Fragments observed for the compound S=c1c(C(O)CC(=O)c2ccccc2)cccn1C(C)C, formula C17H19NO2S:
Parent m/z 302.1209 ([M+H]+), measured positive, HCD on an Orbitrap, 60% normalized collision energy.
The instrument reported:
53.038 | 2; 62.018 | 4; 77.038 | 4 (C6H5+); 95.049 | 17; 105.033 | 100 (C7H5O+); 140.016 | 7 (C6H6NOS+); 208.076 | 3
